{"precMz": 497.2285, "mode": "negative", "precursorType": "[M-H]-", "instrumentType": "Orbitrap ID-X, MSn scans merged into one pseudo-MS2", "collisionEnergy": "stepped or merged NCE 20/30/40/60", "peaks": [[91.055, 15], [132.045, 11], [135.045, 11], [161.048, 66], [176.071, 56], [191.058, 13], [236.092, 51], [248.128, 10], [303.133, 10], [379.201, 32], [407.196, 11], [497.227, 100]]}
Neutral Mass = 498.2366
Candidate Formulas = C29H39O3PS (0.0 ppm), C27H34N2O7 (-1.7 ppm), C15H32ClF5N10O (-2.3 ppm), C21H37F6O4P (+4.8 ppm); 123 CHNOPSFCl formulas within 5 ppm
Formula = C27H34N2O7
Smiles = CCOC(=O)C(CCc1ccccc1)NC(C)C(=O)N1Cc2cc(OC)c(OC)cc2CC1C(=O)O
Name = Moexipril
